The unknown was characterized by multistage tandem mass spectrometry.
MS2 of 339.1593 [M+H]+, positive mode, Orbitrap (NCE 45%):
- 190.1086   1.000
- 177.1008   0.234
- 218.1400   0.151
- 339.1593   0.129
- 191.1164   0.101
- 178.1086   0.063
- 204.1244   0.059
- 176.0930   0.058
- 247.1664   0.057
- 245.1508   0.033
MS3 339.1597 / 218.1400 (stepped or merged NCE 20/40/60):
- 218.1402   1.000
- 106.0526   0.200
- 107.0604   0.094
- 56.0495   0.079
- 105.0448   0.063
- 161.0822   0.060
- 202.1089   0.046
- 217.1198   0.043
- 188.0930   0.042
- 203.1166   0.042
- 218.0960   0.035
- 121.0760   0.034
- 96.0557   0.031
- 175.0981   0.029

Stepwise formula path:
C14H23N6O2S+, minus C3H7NO2S gives C11H16N5+
formula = C14H22N6O2S
smiles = n1nc(N2CCN(S(=O)(=O)CC)CC2)n(C)c1-c1cccn1C
